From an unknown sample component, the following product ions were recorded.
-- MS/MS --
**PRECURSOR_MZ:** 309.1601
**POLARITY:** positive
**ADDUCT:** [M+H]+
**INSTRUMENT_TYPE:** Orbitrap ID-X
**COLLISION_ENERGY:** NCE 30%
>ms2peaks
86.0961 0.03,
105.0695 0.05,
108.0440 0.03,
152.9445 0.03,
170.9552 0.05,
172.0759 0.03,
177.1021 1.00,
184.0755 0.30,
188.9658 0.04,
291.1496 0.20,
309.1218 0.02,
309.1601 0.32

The [M+H]+ assignment implies a neutral mass of 309.1601 - 1.0073 = 308.1528 Da.
We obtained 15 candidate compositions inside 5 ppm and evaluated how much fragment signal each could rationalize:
C19H20N2O2 +1.1 ppm, 94%
C9H18F2N8O2 +2.4 ppm, 94%
C9H21FN8OS -4.8 ppm, 94%
Result: C19H20N2O2 (+1.1 ppm, RDBE 11). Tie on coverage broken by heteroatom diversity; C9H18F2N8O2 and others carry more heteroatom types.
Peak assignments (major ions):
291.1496 C19H19N2O+, loss of water (H2O)
184.0755 C12H10NO+, loss of C7H11NO
177.1021 C10H13N2O+, loss of C9H8O
105.0695 C8H9+, loss of C11H12N2O2
Putative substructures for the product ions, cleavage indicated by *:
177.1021 *Nc1cccc(N2CCCC2=O)c1
105.0695 *CCc1ccccc1
The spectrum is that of N-[3-(2-oxopyrrolidin-1-yl)phenyl]-3-phenylpropanamide, C19H20N2O2, SMILES O=C(CCc1ccccc1)Nc1cccc(N2CCCC2=O)c1.
